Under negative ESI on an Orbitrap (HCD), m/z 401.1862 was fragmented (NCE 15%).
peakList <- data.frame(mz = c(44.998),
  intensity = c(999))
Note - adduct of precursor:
[M+HCOO]-
Q: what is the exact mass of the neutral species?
356.1882
Determine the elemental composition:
C16H28N4O3S
State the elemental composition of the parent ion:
C17H29N4O5S-
Molecule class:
Organoheterocyclic compounds > Piperidines > Piperidinecarboxylic acids and derivatives
SMILES:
CCC(C)NC(=O)C1CCN(S(=O)(=O)c2cn(C(C)C)cn2)CC1
Library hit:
N-(BUTAN-2-YL)-1-{[1-(PROPAN-2-YL)-1H-IMIDAZOL-4-YL]SULFONYL}PIPERIDINE-4-CARBOXAMIDE
